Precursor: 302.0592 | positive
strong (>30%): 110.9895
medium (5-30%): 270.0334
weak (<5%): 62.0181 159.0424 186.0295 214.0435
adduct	[M+H]+
neutral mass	301.0521
candidate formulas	C14H11N3O3S (-0.6 ppm), C8H12N7O2PS (+2.8 ppm), C10H14ClF2NO5 (-3.1 ppm), C7H17ClN5O2PS (-3.3 ppm); 27 CHNOPSFCl formulas within 5 ppm
formula	C14H11N3O3S
class	Organoheterocyclic compounds / Benzimidazoles
smiles	COC(=O)Nc1nc2ccc(C(=O)c3cccs3)cc2[nH]1
name	nocodazole
instrument	Orbitrap ID-X
collision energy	NCE 60
